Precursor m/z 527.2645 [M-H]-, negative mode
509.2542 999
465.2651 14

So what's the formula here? C30H40O8
Present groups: carboxylic acid, ketone, alcohol, steroid-type tetracycle
Structure, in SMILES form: CC(CC(=O)CC(C)C1CC(=O)C2(C)C3=C(C(=O)C(O)C12C)C1(C)CCC(=O)C(C)(C)C1CC3=O)C(=O)O
What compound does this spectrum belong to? Deacetyl ganoderic acid F
Instrument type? Orbitrap ID-X
Collision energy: 20% (normalized)
